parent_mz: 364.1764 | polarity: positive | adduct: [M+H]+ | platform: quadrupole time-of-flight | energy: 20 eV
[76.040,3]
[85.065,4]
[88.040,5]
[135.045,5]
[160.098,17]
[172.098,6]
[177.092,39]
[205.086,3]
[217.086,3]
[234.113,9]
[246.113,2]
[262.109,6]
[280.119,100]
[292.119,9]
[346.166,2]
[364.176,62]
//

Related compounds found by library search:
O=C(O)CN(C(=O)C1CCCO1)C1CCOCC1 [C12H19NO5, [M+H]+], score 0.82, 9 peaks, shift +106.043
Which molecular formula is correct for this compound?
C19H25NO6
What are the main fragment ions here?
280.119 C14H18NO5+; 177.092 C11H13O2+; 160.098 C7H14NO3+
Functional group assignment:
carboxylic acid; amide; benzene ring
Annotated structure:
C(Oc1cccc2c1OC(C)(C)C2)C(=O)N(CC(=O)O)C1CCOCC1
